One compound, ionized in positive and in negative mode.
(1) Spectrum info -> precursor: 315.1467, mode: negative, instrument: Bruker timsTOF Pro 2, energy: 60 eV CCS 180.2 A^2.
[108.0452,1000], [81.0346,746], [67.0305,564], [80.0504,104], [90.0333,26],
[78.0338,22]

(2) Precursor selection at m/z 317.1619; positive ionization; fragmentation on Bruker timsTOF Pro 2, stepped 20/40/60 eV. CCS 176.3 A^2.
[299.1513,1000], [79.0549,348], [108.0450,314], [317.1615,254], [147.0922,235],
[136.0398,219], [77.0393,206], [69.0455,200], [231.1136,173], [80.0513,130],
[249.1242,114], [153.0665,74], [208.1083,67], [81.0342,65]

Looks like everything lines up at 316.1540 from 315.1467 as [M-H]-; 316.1546 from 317.1619 as [M+H]+ neutral.
{"formula": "C16H20N4O3", "fragments": "from the [M+H]+ precursor, 299.1513 C16H19N4O2+; 147.0922 C9H11N2+; 136.0398 C7H6NO2+; 108.0450 C6H6NO+; 79.0549 C6H7+", "smiles": "O=C(NC1CC(Cn2cccn2)CC1O)c1ocnc1C1CC1"}
